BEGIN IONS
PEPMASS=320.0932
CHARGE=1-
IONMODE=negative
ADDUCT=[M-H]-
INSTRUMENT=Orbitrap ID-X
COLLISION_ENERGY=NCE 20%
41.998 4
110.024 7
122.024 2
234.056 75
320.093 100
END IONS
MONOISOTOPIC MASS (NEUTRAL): 321.1013
Possible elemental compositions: C14H18F3NO2S (-1.7 ppm), C17H17F2NOS (+1.8 ppm), C13H21Cl2N3O2 (-1.9 ppm), C16H16FNO5 (-2.4 ppm); 26 CHNOPSFCl formulas within 5 ppm
What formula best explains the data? C16H16FNO5
Which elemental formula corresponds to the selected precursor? C16H15FNO5-
Structure, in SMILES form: CC(CC(=O)O)NC(=O)c1ccc(COc2ccc(F)cc2)o1
